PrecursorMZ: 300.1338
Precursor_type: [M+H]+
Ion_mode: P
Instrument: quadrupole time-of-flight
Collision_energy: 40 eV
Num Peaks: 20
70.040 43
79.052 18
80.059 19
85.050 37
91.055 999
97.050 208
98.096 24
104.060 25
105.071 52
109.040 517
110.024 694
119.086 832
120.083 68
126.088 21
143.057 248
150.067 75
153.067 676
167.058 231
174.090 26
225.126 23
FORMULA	C16H17N3O3
SMILES	Cc1ccccc1C1C(=O)NCCN1C(=O)c1ncoc1C
